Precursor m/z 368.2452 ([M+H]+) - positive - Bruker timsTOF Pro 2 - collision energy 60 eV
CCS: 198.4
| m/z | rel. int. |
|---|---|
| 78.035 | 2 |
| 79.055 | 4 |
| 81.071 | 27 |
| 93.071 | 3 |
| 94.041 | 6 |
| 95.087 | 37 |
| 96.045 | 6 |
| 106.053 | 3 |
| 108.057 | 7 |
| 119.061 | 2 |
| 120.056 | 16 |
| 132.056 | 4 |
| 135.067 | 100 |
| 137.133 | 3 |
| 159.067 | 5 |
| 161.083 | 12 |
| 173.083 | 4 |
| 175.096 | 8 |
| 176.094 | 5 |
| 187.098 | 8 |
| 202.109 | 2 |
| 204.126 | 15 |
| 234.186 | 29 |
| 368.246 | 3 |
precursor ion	C21H30N5O+
fragments	234.186 C15H24NO+, 135.067 C6H7N4+, 95.087 C7H11+
formula	C21H29N5O
rdbe	10
smiles	O=C(C1CCCC2CCCCC21)N1CCC(Nc2ccc3nccn3n2)C1
